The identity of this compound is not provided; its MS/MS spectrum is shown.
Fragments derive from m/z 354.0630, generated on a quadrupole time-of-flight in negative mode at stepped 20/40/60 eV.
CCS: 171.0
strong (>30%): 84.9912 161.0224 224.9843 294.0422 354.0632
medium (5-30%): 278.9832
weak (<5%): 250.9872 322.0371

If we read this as [M-H]-, the neutral should be 354.0630 + 1.0073 = 355.0703 Da.
Taking C13H16F3NO5S from the 112 candidates at 10 ppm (+0.4 ppm error, RDBE 5).
Annotated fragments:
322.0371 C12H11F3NO4S-, loss of methanol (CH4O)
294.0422 C11H11F3NO3S-, loss of C2H4O2
278.9832 C9H4F3NO4S-, loss of C4H11O
224.9843 C7H4F3O3S-, loss of C6H11NO2
161.0224 C7H4F3O-, loss of C6H11NO4S
84.9912 CF3O-, loss of C12H15NO4S
Proposed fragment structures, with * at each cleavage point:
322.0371 *C(=O)C(NS(=O)(=O)c1ccc(OC(F)(F)F)cc1)C(C)C
294.0422 *C(NS(=O)(=O)c1ccc(OC(F)(F)F)cc1)C(C)C
278.9832 *C(=O)C(*)NS(=O)(=O)c1ccc(OC(F)(F)F)cc1
224.9843 *S(=O)(=O)c1ccc(OC(F)(F)F)cc1
Conclusion: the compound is COC(=O)C(NS(=O)(=O)c1ccc(OC(F)(F)F)cc1)C(C)C, formula C13H16F3NO5S.
